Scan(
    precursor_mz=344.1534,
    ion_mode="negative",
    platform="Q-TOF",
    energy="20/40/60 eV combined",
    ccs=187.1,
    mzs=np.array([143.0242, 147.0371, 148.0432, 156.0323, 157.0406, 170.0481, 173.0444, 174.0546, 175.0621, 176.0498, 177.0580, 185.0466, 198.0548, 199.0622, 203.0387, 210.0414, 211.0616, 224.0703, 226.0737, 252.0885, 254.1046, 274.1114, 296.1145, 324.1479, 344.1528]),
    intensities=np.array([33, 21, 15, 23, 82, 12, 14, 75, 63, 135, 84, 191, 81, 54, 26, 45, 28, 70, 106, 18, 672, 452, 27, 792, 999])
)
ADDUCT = [M-H]-
FORMULA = C17H20FN5O2
SMILES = N(C(=O)C1CCCN1C(=O)CCC)c1ccc(-c2nc[nH]n2)cc1F
NAME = 1-butanoyl-N-[2-fluoro-4-(1H-1,2,4-triazol-3-yl)phenyl]pyrrolidine-2-carboxamide
